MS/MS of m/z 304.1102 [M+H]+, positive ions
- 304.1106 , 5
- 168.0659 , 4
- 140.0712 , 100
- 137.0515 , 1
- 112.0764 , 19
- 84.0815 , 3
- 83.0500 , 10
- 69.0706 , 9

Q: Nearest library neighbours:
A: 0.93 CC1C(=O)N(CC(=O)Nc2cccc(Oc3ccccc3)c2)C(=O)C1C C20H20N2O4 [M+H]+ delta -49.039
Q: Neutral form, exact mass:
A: 303.1019
Q: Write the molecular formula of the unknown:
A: C15H14FN3O3
Q: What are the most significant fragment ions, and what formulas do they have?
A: 140.0712 C7H10NO2+; 112.0764 C6H10NO+; 83.0500 C5H7O+; 69.0706 C5H9+
Q: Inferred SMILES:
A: CC1C(=O)N(Cc2nc(-c3ccccc3F)no2)C(=O)C1C
Q: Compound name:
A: 1-{[3-(2-fluorophenyl)-1,2,4-oxadiazol-5-yl]methyl}-3,4-dimethylpyrrolidine-2,5-dione
Q: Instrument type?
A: Bruker timsTOF Pro 2
Q: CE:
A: 20/40/60 eV combined
Q: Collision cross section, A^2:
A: 166.0
